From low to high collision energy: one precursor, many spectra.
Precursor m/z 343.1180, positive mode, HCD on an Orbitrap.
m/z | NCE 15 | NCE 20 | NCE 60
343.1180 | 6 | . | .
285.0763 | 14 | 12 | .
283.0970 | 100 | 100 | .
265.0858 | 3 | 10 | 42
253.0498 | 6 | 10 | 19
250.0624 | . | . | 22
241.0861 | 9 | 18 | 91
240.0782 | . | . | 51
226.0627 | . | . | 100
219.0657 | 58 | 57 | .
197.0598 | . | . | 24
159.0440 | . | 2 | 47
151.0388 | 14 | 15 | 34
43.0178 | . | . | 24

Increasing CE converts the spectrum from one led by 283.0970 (C17H15O4+) to one led by 226.0627 (C14H10O3+).
adduct: [M+H-H2O]+
fragments: 285.0763 C16H13O5+, 283.0970 C17H15O4+, 265.0858 C17H13O3+, 253.0498 C15H9O4+, 250.0624 C16H10O3+, 241.0861 C15H13O3+, 240.0782 C15H12O3+, 226.0627 C14H10O3+
formula: C19H20O7
class: Benzofurans
smiles: Cc1cc(O)c2c(c1)OC1(C2=O)C(O)C=CC(CC(C)=O)C1C(=O)OC
